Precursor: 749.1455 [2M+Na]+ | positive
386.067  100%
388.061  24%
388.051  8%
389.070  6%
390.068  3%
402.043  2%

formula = C17H15ClFN3O3
instrument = Bruker timsTOF Pro 2
collision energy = 20 eV
ccs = 248.6
